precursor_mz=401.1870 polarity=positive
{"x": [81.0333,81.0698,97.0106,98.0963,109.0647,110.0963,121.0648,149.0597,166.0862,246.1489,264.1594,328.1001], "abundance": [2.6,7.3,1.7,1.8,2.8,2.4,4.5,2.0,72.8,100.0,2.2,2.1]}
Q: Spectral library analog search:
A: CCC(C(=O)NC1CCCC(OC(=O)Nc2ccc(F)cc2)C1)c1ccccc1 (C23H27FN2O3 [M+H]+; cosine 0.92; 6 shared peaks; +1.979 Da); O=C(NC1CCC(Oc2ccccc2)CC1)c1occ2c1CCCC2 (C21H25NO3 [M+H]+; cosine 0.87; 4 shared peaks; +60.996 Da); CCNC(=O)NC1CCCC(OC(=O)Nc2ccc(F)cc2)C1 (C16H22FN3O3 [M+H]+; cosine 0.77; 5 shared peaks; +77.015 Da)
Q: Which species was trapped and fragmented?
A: [M+H]+
Q: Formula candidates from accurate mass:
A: C22H25FN2O4 (-0.3 ppm), C14H29FN4O6S (+1.3 ppm), C13H28N4O10 (-2.0 ppm), C21H28F3O2P (+4.6 ppm); 54 CHNOPSFCl formulas within 5 ppm
Q: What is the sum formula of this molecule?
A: C22H25FN2O4
Q: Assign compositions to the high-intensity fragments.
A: 246.1489 C15H20NO2+; 166.0862 C9H12NO2+; 81.0698 C6H9+
Q: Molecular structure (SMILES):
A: c1cc(NC(=O)OC2CCCC(NC(=O)COc3cccc(C)c3)C2)ccc1F
Q: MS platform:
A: Orbitrap ID-X
Q: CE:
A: 20% (normalized)
